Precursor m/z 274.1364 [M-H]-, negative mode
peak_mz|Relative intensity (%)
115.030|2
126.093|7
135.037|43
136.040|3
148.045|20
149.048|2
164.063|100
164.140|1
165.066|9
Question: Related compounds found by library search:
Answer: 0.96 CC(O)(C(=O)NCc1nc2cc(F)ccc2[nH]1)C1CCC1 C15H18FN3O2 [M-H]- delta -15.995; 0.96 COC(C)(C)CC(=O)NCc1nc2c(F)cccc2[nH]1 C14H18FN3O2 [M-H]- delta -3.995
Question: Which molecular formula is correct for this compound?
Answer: C15H18FN3O
Question: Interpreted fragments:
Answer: 164.063 C8H7FN3-, 148.045 C8H5FN2-, 135.037 C7H4FN2-
Question: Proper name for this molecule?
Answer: 4-cyclopropyl-N-[(4-fluoro-1H-1,3-benzodiazol-2-yl)methyl]butanamide
Question: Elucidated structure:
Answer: O=C(CCCC1CC1)NCc1nc2c(F)cccc2[nH]1
Question: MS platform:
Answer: Bruker timsTOF Pro 2
Question: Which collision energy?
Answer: 40 eV
Question: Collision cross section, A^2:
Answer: 170.5
